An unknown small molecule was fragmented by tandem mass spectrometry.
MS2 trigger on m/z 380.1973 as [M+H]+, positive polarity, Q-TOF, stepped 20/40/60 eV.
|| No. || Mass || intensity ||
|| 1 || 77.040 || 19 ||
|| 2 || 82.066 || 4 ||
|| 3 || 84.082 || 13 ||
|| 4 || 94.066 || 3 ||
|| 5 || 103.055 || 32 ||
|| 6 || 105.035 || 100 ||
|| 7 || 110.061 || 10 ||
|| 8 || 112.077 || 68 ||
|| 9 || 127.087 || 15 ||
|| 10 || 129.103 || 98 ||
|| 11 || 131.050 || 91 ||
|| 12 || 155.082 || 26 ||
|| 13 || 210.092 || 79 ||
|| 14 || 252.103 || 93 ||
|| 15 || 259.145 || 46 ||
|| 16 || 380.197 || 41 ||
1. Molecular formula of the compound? C22H25N3O3
2. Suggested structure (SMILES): NC(=O)C1CCN(C(=O)CC(NC(=O)c2ccccc2)c2ccccc2)CC1
